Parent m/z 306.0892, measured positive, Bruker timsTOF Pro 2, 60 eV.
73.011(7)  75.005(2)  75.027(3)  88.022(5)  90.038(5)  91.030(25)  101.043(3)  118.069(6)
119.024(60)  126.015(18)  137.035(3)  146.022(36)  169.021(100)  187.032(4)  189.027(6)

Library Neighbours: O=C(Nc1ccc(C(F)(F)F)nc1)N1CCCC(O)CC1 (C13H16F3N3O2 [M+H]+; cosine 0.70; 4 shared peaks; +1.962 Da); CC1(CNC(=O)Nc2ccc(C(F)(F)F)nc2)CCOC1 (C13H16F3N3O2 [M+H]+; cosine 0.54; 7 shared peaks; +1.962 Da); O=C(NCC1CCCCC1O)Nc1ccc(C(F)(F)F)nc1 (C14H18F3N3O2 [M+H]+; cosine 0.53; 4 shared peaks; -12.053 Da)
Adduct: [M+H]+
Neutral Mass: 305.0810
Formula: C12H14F3N3OS
Groups: urea; thioether; pyridine; trifluoromethyl
Smiles: O=C(Nc1cccc(C(F)(F)F)n1)N1CCCSCC1
